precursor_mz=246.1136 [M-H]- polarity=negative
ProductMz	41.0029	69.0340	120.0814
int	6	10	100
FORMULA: C14H17NO3
FRAGMENTS: 120.0814 C8H10N-, 69.0340 C4H5O-, 41.0029 C2HO-
GROUPS: carboxylic acid, lactam, benzene ring
SMILES: Cc1ccc(N2CC(C(=O)O)CCC2=O)cc1C
INSTRUMENT: Orbitrap ID-X
COLLISION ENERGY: 60% (normalized)
